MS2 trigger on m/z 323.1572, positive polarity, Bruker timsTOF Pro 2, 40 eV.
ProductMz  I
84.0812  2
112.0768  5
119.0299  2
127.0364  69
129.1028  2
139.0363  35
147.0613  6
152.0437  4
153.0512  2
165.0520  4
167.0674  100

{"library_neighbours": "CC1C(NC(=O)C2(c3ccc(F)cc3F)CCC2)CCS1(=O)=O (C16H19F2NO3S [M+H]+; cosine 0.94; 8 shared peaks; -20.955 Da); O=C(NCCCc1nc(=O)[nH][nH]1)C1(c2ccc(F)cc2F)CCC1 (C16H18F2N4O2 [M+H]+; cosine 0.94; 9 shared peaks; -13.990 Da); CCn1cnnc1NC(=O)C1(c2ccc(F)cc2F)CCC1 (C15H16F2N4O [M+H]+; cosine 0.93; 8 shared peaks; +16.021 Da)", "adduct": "[M+H]+", "formula": "C17H20F2N2O2", "precursor_ion": "C17H21F2N2O2+", "fragments": "167.0674 C10H9F2+, 139.0363 C8H5F2+, 127.0364 C7H5F2+", "smiles": "CC1CN(C(=O)C2(c3ccc(F)cc3F)CCC2)CC1C(N)=O", "name": "(3S,4S)-1-[1-(2,4-difluorophenyl)cyclobutanecarbonyl]-4-methylpyrrolidine-3-carboxamide"}
